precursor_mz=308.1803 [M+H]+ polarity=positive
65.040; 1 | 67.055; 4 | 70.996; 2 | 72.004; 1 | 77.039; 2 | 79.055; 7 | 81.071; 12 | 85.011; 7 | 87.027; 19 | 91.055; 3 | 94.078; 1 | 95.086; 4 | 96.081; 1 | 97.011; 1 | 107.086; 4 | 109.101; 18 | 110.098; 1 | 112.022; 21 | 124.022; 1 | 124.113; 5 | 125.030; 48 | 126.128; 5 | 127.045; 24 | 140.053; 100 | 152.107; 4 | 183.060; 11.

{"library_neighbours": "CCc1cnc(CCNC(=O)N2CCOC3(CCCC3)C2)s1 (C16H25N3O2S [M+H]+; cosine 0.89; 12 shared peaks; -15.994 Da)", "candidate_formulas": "C13H26FN3O2S (+0.2 ppm), C15H30ClNOS (-2.1 ppm), C16H25N3OS (+3.9 ppm); 19 CHNOPSFCl formulas within 10 ppm", "formula": "C16H25N3OS", "fragments": "140.053 C7H10NS+; 127.045 C6H9NS+; 125.030 C6H7NS+; 112.022 C5H6NS+; 109.101 C8H13+", "smiles": "CCc1cnc(CCNC(=O)N2CCC3CCCCC32)s1", "instrument": "Bruker timsTOF Pro 2", "collision_energy": "60 eV"}
